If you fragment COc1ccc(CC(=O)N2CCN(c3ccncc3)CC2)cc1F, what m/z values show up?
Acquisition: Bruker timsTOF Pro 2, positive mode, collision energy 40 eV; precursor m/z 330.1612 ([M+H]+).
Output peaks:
164.1190:999
330.1620:877
236.1088:724
121.0768:692
163.1111:479
139.0562:410
108.0690:313
107.0614:164
93.0583:144
190.0674:134
165.0718:113
95.0616:93
135.0921:61
120.0690:60
162.1034:47
94.0656:43
CCS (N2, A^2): 167.2
